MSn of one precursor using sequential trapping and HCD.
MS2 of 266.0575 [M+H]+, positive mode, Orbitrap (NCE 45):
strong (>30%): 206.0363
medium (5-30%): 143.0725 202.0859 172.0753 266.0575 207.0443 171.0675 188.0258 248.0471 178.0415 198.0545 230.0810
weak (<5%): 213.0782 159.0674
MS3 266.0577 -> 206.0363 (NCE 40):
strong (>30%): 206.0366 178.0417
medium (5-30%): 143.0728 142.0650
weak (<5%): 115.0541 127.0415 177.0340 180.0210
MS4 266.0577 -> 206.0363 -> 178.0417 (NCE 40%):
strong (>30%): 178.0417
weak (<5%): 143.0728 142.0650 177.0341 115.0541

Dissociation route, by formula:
C13H13ClNO3+ -(C2H4O2)-> C11H9ClNO+ -(CO)-> C10H9ClN+
formula	C13H12ClNO3
smiles	COC(=O)C(O)c1c(C)nc2ccccc2c1Cl
